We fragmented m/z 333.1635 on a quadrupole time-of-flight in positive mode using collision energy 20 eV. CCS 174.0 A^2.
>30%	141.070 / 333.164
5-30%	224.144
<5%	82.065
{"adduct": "[M+H]+", "neutral_mass": "332.1558", "formula": "C18H24N2O2S", "fragments": "224.144 C16H18N+; 141.070 C11H9+", "smiles": "CN(C1CCN(Cc2cccc3ccccc23)CC1)S(C)(=O)=O", "name": "N-methyl-N-{1-[(naphthalen-1-yl)methyl]piperidin-4-yl}methanesulfonamide"}
